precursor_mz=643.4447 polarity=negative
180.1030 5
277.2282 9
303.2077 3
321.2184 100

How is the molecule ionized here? [2M-H]-
Which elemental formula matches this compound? C18H30N2O3
Which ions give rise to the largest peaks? 321.2184 C18H29N2O3-; 277.2282 C17H29N2O-; 180.1030 C10H14NO2-
Give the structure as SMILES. O=C(CN1C(C(=O)O)CC2CCCCC21)NC1CCCCCC1
Which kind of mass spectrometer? Bruker timsTOF Pro 2
Which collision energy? 60 eV
CCS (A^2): 254.2
